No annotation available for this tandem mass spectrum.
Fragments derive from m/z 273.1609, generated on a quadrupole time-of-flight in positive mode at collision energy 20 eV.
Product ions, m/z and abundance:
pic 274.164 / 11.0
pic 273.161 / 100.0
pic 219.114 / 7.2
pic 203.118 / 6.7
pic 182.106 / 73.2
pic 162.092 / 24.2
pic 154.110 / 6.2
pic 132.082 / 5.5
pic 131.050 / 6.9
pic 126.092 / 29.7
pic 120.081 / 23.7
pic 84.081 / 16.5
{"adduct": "[M+H]+", "formula": "C16H20N2O2", "smiles": "O=C1CCN(CC2CC2)C(=O)C(Cc2ccccc2)N1", "name": "(3S)-3-benzyl-1-(cyclopropylmethyl)-1,4-diazepane-2,5-dione"}
